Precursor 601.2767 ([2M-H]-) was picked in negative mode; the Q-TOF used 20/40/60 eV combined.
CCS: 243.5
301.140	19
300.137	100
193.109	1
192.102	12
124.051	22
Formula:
C16H19N3O3
Best-matching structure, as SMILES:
Cc1cccc(CC(CNC(=O)Cn2cccn2)C(=O)O)c1
